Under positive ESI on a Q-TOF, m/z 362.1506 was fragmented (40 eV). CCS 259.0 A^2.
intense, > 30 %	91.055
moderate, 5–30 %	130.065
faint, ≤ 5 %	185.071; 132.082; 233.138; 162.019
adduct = [M+H]+
formula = C21H19N3O3
fragments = 185.071 C11H9N2O+; 130.065 C9H8N+; 91.055 C7H7+
smiles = O=C(O)C1Cc2ccccc2CN1C(=O)c1cnn(Cc2ccccc2)c1
name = 2-(1-benzyl-1H-pyrazole-4-carbonyl)-1,2,3,4-tetrahydroisoquinoline-3-carboxylic acid
